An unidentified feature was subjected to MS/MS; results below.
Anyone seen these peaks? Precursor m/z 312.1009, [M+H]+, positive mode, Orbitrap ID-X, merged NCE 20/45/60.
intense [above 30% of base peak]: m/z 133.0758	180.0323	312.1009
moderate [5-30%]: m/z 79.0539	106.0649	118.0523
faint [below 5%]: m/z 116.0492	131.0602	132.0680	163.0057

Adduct [M+H]+ -> M = 312.1009 - 1.0073 = 311.0936 Da
Q: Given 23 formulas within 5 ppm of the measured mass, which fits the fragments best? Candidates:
C16H14ClN5 -0.5 ppm, 100%
C13H17N3O4S -1.1 ppm, 100%
C11H11F2N7O2 -1.9 ppm, 100%
C12H15FN5O2P -3.6 ppm, 100%
Parsimony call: C16H14ClN5 (-0.5 ppm, RDBE 12) beats C13H17N3O4S, which covers the fragments equally but needs more heteroatom kinds.
Fragment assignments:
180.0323 C8H7ClN3+, loss of C8H8N2
163.0057 C8H4ClN2+, loss of C8H11N3
133.0758 C8H9N2+, loss of C8H6ClN3
118.0523 C7H6N2+, loss of C9H9ClN3
106.0649 C7H8N+, loss of C9H7ClN4
Fragment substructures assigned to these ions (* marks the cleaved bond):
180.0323 *N(*)c1ncnc2ccc(Cl)cc12
163.0057 *c1ncnc2ccc(Cl)cc12
133.0758 *C1CCC(*)c2cn[nH]c2C1
The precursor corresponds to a C16H14ClN5 species with structure Clc1ccc2ncnc(N3C4CCC3c3cn[nH]c3C4)c2c1.
Without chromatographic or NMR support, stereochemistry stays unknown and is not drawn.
